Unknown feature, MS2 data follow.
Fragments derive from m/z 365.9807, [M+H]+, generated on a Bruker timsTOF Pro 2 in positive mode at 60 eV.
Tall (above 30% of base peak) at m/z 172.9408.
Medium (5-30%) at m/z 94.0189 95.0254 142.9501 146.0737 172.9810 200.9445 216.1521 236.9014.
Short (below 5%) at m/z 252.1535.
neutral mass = 364.9733
formula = C12H13BrFNO4S
groups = carboxylic acid; sulfonamide; benzene ring; piperidine; aryl fluoride; aryl bromide
smiles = O=C(O)C1CCCN(S(=O)(=O)c2ccc(Br)c(F)c2)C1
name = 1-(4-bromo-3-fluorobenzenesulfonyl)piperidine-3-carboxylic acid
